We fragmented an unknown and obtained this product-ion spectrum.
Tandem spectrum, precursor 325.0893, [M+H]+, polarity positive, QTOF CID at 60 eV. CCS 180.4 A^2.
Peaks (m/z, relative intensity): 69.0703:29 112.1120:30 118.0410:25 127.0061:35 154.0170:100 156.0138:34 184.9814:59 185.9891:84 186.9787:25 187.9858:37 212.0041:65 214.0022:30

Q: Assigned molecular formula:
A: C14H17ClN4OS
Q: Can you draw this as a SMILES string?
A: CC(Sc1nc2ncc(Cl)cc2[nH]1)C(=O)NC1CCCC1
